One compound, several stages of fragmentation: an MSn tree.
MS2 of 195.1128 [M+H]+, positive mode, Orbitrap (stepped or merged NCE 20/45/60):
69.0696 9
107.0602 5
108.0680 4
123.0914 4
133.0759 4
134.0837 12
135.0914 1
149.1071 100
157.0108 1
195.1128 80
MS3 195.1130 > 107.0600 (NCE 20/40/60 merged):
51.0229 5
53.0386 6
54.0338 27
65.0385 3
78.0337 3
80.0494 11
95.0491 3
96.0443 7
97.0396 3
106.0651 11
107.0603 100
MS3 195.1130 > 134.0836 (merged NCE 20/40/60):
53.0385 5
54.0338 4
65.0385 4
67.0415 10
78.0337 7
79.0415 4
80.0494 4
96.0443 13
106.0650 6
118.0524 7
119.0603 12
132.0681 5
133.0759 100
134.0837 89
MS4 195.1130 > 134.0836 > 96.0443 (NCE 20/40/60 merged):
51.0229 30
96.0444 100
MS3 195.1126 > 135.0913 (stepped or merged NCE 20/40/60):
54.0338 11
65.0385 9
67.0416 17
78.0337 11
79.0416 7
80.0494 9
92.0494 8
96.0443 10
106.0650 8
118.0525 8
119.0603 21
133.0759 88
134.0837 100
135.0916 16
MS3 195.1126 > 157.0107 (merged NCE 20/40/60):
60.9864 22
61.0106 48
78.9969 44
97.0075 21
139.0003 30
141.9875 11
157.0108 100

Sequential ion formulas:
C10H15N2O2+ -(C4H8O2)-> C6H7N2+
C10H15N2O2+ -(C2H5O2)-> C8H10N2+
C10H15N2O2+ -(C2H4O2)-> C8H11N2+
Formula	C10H14N2O2
Smiles	CC1CCCn2c(CC(=O)O)cnc21
